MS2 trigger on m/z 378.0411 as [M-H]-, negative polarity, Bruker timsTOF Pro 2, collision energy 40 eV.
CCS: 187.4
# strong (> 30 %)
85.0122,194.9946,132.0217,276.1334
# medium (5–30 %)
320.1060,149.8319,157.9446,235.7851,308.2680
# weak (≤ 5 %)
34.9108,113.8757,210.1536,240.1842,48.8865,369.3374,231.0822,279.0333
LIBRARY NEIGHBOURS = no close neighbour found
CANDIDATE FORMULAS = C13H13ClF3N5OS (+0.6 ppm), C16H12ClF2N5S (+3.6 ppm), C9H11F5N5O4P (+3.9 ppm), C15H12Cl2FN7 (-8.3 ppm), C16H9ClF3N5O (+9.5 ppm); 159 CHNOPSFCl formulas within 10 ppm
FORMULA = C13H13ClF3N5OS
FRAGMENTS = 194.9946 C6H3ClF3N2-
GROUPS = amide; pyridine; trifluoromethyl; aryl chloride
SMILES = CCc1nnsc1C(=O)NCCNc1ncc(C(F)(F)F)cc1Cl
